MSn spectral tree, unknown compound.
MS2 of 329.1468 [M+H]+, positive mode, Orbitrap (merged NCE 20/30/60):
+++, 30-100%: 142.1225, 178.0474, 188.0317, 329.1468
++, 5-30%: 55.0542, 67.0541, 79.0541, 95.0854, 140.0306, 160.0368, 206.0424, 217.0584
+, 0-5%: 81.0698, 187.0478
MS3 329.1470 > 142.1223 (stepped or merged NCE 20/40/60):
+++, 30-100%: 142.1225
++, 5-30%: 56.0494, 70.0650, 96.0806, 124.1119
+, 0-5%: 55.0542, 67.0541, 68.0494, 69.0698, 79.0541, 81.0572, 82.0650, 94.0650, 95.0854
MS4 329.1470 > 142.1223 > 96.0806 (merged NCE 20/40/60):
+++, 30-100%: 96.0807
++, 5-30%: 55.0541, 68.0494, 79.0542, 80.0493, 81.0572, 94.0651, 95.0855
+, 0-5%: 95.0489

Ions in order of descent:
C16H20F3N2O2+ -(C8H4F3NO)-> C8H16NO+ -(C2H6O)-> C6H10N+
Molecular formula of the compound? C16H19F3N2O2
Propose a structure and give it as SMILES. O=C(Cc1cc(C(F)(F)F)ccn1)N1CC(C2CCOCC2)C1
